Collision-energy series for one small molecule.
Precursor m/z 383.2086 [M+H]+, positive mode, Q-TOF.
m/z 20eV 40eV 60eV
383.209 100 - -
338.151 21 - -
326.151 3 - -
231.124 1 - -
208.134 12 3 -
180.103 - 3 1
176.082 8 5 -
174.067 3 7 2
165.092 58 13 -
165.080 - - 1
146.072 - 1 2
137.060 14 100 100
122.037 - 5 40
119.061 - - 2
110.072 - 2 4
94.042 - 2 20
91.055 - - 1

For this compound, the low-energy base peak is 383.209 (C21H27N4O3+) and the high-energy base peak is 137.060 (C8H9O2+).
1. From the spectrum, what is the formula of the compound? C21H26N4O3
2. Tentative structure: CCOc1ccc(CN(CC)C(=O)c2cnc3cc(C)nn3c2C)cc1OC
